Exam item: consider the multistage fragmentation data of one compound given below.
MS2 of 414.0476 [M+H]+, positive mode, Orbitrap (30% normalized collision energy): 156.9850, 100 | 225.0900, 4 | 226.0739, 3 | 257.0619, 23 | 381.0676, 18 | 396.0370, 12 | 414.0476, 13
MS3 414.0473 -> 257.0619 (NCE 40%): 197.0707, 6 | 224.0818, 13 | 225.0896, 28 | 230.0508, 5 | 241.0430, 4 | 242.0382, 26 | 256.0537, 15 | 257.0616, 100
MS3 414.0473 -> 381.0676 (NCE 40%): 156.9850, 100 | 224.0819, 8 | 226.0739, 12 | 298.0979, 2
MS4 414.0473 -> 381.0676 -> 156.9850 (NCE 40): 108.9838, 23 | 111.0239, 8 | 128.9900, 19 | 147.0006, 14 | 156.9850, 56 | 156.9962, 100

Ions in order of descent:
C20H14ClFN3O2S+ -(HS)-> C20H13ClFN3O2+ -(C13H10N3O)-> C7H3ClFO+
{"formula": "C20H13ClFN3O2S", "smiles": "CN1C(=O)c2cccnc2Sc2cc(NC(=O)c3c(F)cccc3Cl)ccc21"}
